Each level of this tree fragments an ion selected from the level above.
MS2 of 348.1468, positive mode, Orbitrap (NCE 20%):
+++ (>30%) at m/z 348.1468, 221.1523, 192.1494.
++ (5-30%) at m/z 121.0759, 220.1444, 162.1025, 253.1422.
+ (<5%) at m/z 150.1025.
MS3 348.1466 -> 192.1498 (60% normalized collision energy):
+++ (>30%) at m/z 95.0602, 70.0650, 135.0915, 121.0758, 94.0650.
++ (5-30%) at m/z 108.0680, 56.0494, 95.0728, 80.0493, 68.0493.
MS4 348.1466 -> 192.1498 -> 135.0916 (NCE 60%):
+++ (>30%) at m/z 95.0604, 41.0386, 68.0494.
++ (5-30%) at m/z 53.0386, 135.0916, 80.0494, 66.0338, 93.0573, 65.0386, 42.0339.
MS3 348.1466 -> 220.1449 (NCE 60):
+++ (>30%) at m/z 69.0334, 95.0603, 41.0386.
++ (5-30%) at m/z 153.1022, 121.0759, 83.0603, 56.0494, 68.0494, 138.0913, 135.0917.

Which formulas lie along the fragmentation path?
C18H23ClN3O2+ -(C7H5ClO2)-> C11H18N3+ -(C3H7N)-> C8H11N2+
C18H23ClN3O2+ -(C6H5ClO)-> C12H18N3O+
Adduct:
[M+H]+
Formula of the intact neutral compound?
C18H22ClN3O2
Any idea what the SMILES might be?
Cc1cnn(CC2CN(C(=O)C(C)(C)Oc3ccc(Cl)cc3)C2)c1
Substance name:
2-(4-chlorophenoxy)-2-methyl-1-{3-[(4-methyl-1H-pyrazol-1-yl)methyl]azetidin-1-yl}propan-1-one
